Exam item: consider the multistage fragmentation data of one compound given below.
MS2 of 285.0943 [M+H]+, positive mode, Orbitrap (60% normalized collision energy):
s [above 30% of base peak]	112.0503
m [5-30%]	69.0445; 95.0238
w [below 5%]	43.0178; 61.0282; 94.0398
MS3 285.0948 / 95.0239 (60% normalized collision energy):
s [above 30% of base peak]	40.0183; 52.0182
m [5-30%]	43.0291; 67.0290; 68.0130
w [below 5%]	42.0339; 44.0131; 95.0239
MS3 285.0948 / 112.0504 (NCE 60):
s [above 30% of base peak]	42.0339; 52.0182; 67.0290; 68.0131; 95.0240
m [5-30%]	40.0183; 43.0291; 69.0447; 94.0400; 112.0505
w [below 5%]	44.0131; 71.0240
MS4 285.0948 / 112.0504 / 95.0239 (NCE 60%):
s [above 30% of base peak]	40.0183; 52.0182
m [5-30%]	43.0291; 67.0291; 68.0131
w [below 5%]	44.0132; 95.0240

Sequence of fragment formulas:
C9H13N6O5+, minus C5H10N4O4 gives C4H3N2O+
C9H13N6O5+, minus C5H7N3O4 gives C4H6N3O+, minus H3N gives C4H3N2O+
{"formula": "C9H12N6O5", "smiles": "[N-]=[N+]=NC1(CO)OC(n2ccc(N)nc2=O)C(O)C1O", "name": "4'-Azidocytidine"}
